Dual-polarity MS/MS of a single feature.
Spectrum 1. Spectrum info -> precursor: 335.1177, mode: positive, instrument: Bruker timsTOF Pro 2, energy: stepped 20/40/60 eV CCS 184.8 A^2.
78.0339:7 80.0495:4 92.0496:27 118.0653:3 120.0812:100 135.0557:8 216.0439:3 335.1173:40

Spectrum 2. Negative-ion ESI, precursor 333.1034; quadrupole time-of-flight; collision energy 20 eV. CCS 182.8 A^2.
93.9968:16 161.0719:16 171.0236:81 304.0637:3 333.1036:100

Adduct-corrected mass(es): 334.1104 from 335.1177 as [M+H]+, 334.1107 from 333.1034 as [M-H]-.
- Which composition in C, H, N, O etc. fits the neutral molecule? C15H18N4O3S
- Base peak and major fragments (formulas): from the [M-H]- precursor, 304.0637 C13H12N4O3S-, 171.0236 C6H7N2O2S-, 161.0719 C9H9N2O-, 93.9968 CH4NO2S-
- Compound: 6-(methylsulfamoyl)-N-[(1R)-1-(pyridin-2-yl)propyl]pyridine-3-carboxamide
- Enter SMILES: CCC(NC(=O)c1ccc(S(=O)(=O)NC)nc1)c1ccccn1
